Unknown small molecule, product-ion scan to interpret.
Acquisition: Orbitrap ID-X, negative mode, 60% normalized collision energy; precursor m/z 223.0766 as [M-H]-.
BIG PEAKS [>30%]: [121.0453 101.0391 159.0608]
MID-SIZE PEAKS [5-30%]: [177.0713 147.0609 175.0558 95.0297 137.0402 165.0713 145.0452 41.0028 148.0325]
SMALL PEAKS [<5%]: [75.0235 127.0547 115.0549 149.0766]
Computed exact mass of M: 224.0849. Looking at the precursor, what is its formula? C12H12FO3-. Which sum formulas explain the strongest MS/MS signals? 177.0713 C11H10FO-; 175.0558 C11H8FO-; 165.0713 C10H10FO-; 159.0608 C11H8F-; 147.0609 C10H8F-; 121.0453 C8H6F-; 101.0391 C8H5-; 95.0297 C6H4F-. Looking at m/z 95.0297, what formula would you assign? C6H4F-. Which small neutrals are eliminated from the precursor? CH2O2 (formic acid (or H2O + CO)) to 177.0713. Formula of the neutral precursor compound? C12H13FO3. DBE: 6. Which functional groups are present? carboxylic acid, benzene ring, aryl fluoride. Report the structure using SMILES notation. O=C(O)C1(c2cccc(F)c2)CCOCC1.
